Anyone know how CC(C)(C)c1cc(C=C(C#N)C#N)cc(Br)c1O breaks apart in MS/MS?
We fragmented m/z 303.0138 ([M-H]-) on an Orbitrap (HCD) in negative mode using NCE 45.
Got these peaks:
Dominant: [78.9184 / 180.0686 / 208.0633 / 209.0712 / 303.0125]
Intermediate: [193.0399 / 196.0633 / 207.0556]
